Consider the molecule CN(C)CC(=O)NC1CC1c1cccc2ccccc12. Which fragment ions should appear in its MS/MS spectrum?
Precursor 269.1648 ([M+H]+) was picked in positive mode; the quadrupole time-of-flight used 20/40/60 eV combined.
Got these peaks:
115.0545 ... 30
128.0622 ... 31 C10H8+
141.0705 ... 56 C11H9+
151.0550 ... 42 C12H7+
152.0623 ... 348 C12H8+
165.0701 ... 294 C13H9+
167.0858 ... 434 C13H11+
269.1650 ... 1000 C17H21N2O+
